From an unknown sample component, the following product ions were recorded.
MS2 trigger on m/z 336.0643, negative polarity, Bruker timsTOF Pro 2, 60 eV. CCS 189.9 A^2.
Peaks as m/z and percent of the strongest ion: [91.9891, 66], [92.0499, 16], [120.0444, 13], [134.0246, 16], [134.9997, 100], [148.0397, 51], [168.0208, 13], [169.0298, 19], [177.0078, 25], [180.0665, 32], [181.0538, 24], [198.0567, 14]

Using [M-H]-, the arithmetic 336.0643 + 1.0073 gives 337.0716 Da for M.
96 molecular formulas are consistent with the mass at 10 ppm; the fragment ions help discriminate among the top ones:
C15H16NO6P +0.2 ppm, 100%
C16H16ClNO5 -0.4 ppm, 100%
C10H17ClN5O4P +2.7 ppm, 100%
C10H11N9O3S +3.0 ppm, 100%
C16H12N5O2P -3.8 ppm, 100%
Fragment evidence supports C16H16ClNO5 and C15H16NO6P equally; accepted formula C16H16ClNO5 at -0.4 ppm with RDBE 9.
Top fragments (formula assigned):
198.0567 C12H8NO2-, loss of C4H7ClO3
180.0665 C9H10NO3-, loss of C7H5ClO2
169.0298 C11H5O2-, loss of C5H10ClNO3
148.0397 C8H6NO2-, loss of C8H9ClO3
134.0246 C7H4NO2-, loss of C9H11ClO3
Product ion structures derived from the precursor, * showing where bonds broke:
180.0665 *CN(CCOC)C(=O)c1ccc(*)o1
169.0298 *C(=O)c1ccc(-c2ccccc2*)o1
It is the C16H16ClNO5 compound drawn as COCCN(CC(=O)O)C(=O)c1ccc(-c2ccccc2Cl)o1.
